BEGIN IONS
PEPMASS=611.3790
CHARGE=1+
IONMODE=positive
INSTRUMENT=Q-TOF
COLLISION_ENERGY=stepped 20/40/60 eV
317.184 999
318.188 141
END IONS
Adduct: [2M+Na]+
Formula: C16H26N2O3
Fragments: 317.184 C16H26N2NaO3+
